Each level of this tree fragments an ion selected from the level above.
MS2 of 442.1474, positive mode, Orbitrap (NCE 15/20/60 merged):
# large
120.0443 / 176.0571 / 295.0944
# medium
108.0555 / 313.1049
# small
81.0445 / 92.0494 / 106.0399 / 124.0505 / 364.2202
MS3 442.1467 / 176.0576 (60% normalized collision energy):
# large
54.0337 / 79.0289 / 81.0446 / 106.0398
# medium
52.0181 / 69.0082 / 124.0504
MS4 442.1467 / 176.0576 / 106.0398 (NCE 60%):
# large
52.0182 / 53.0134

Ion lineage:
C19H20N7O6+, minus C12H14N2O5 gives C7H6N5O+
Question: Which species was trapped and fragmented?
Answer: [M+H]+
Question: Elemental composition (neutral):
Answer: C19H19N7O6
Question: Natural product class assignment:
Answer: Alkaloids; Pseudoalkaloids
Question: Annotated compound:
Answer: 2-((4-((2-Amino-4-Oxo-1H-Pteridin-6-Yl)Methylamino)Benzoyl)Amino)Pentanedioic Acid
Question: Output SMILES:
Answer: Nc1nc(=O)c2nc(CNc3ccc(C(=O)NC(CCC(=O)O)C(=O)O)cc3)cnc2[nH]1
